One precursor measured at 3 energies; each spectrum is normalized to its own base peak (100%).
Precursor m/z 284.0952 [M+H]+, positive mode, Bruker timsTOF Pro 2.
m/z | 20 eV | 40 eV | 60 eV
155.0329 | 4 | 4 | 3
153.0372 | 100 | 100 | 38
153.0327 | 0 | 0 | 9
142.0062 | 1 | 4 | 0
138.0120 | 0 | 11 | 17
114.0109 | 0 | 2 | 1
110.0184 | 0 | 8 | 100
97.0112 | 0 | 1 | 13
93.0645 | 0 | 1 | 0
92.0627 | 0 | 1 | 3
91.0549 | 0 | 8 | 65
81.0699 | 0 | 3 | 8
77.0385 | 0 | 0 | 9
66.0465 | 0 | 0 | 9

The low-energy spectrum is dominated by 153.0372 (C8H9OS+), the high-energy spectrum by 110.0184 (C6H6S+).
{"fragments": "153.0372 C8H9OS+; 138.0120 C7H6OS+; 110.0184 C6H6S+; 97.0112 C5H5S+", "formula": "C13H17NO4S", "smiles": "CCc1sc(C(=O)N2CCOCC2C(=O)O)cc1C"}
